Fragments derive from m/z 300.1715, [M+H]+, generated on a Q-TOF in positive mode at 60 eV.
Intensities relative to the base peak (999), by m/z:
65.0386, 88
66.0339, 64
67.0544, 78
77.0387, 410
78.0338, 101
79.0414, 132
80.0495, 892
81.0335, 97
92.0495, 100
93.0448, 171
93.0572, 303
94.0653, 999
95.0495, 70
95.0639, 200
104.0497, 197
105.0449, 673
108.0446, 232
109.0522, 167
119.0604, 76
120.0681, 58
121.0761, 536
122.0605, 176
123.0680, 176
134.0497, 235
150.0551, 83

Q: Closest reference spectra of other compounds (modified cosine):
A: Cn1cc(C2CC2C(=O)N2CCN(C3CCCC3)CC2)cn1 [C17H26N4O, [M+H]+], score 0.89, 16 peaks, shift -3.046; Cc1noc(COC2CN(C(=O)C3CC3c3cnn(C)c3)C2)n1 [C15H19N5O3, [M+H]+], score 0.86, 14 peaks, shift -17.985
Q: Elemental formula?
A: C17H21N3O2
Q: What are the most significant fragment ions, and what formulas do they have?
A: 105.0449 C6H5N2+; 94.0653 C6H8N+; 80.0495 C5H6N+
Q: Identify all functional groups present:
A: amide; benzene ring; pyrazole
Q: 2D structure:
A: CCOc1ccccc1N(C)C(=O)C1CC1c1cnn(C)c1
Q: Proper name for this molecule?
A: (1R,2R)-N-(2-ethoxyphenyl)-N-methyl-2-(1-methyl-1H-pyrazol-4-yl)cyclopropane-1-carboxamide
